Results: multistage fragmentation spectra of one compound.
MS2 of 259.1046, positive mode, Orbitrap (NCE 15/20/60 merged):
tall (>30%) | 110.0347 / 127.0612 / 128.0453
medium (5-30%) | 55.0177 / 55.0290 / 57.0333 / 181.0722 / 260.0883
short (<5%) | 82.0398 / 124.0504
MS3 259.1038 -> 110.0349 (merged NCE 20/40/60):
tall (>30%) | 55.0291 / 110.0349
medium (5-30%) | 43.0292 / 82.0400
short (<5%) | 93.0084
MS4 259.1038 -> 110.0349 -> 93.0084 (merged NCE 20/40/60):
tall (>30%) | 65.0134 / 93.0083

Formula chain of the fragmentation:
C9H15N4O5+ -(C5H11NO4)-> C4H4N3O+ -(H3N)-> C4HN2O+
Q: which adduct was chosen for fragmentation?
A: [M+H]+
Q: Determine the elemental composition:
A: C9H14N4O5
Q: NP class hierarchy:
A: Carbohydrates / Nucleosides
Q: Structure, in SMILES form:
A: C(N)(=O)c1ncn(C2OC(CO)C(O)C2O)c1N
Q: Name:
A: Acadesine
Q: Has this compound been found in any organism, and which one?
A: Neurospora crassa
